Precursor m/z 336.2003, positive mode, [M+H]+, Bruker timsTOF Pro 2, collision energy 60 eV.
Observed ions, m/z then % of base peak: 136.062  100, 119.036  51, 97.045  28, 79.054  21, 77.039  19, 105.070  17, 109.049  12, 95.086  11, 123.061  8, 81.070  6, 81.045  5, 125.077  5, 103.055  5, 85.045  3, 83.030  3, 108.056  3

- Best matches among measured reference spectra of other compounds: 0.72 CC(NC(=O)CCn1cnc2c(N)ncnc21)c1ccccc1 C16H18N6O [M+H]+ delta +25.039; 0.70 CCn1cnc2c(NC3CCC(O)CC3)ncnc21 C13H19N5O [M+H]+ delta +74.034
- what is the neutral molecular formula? C17H23F2N5
- Resolved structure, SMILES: CC(C)(C)n1ncc2c(NC3CCC4(CC3)CC4(F)F)ncnc21
